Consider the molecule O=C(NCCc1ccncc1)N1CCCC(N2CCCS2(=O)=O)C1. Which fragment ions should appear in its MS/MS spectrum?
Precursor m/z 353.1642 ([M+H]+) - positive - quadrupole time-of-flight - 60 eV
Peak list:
77.0390 45 C6H5+
78.0347 21 C5H4N+
79.0547 28 C6H7+
80.0502 23 C5H6N+
84.0812 58 C5H10N+
106.0656 999 C7H8N+
139.0873 157 C7H11N2O+
167.1179 21 C9H15N2O+
Collision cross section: 170.8
